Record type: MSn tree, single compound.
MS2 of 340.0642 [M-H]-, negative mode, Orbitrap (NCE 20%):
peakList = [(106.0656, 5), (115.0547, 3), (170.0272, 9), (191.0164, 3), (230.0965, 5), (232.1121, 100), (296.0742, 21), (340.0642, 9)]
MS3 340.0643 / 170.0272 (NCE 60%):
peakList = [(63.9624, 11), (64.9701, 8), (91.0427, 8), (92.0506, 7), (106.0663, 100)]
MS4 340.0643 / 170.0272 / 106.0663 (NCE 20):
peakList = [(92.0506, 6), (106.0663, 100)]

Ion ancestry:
C18H14NO4S-, minus C11H6O2 gives C7H8NO2S-, minus O2S gives C7H8N-
FORMULA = C18H15NO4S
SMILES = CN(c1ccccc1C(=O)O)S(=O)(=O)c1cccc2ccccc12
